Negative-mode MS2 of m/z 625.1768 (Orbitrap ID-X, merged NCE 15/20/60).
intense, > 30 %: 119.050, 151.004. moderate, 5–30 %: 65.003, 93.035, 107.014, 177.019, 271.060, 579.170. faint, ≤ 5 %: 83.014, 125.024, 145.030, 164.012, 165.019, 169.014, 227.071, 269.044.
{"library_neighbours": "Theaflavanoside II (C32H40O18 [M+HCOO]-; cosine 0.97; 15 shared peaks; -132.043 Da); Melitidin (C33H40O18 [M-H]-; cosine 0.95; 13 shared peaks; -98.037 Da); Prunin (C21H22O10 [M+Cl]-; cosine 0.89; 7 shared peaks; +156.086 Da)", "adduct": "[M+HCOO]-", "neutral_mass": "580.1792", "candidate_formulas": "C24H30ClFN8O4S (+0.5 ppm), C27H32O14 (-1.0 ppm), C27H29ClN8O3S (+2.4 ppm), C29H27ClF2N6O3 (-2.6 ppm), C20H38Cl2F4N2O6S (+3.8 ppm); 377 CHNOPSFCl formulas within 5 ppm", "formula": "C27H32O14", "fragments": "579.170 C27H31O14-; 177.019 C9H5O4-; 151.004 C7H3O4-; 119.050 C8H7O-; 107.014 C6H3O2-; 93.035 C6H5O-; 83.014 C4H3O2-; 65.003 C4HO-", "groups": "ketone; phenol; alcohol; glycoside; benzene ring", "name": "Naringenin-7-O-rutinoside", "smiles": "CC1OC(OCC2OC(Oc3cc(O)c4c(c3)OC(c3ccc(O)cc3)CC4=O)C(O)C(O)C2O)C(O)C(O)C1O", "reported_from": "Citrus reticulata, Citrus deliciosa, Citrus unshiu, among others"}
